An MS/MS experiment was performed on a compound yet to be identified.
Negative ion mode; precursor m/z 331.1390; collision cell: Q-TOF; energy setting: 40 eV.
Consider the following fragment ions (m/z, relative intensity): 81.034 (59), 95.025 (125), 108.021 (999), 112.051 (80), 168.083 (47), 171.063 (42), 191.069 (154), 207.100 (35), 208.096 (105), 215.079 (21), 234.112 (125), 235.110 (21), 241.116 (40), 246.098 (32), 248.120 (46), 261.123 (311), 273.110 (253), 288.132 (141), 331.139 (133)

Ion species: [M-H]-. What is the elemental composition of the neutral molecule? C14H19F3N4O2. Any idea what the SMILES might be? NC(=O)Cn1cc(NC(=O)CC2CCC(C(F)(F)F)CC2)cn1. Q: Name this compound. N-[1-(carbamoylmethyl)-1H-pyrazol-4-yl]-2-[4-(trifluoromethyl)cyclohexyl]acetamide.
